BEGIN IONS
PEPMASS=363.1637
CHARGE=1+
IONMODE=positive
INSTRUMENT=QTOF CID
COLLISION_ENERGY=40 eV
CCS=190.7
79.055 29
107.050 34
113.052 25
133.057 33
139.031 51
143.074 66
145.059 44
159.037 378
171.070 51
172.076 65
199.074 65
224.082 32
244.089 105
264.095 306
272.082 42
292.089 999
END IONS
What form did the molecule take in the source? [M+H]+. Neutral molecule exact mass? 362.1554. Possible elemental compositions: C22H28Cl2 (-1.1 ppm), C18H20F2N4O2 (+2.7 ppm), C23H23ClN2 (+4.0 ppm), C11H25F3N6S2 (+8.3 ppm); 78 CHNOPSFCl formulas within 10 ppm. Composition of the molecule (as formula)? C18H20F2N4O2. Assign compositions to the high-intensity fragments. 292.089 C14H12F2N3O2+, 264.095 C13H12F2N3O+, 244.089 C13H11FN3O+, 172.076 C11H10NO+, 159.037 C6H5F2N2O+. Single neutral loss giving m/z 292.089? C4H9N. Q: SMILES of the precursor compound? Cc1ccc(C(=O)NCC2CC2)cc1NC(=O)c1ccnn1CC(F)F.
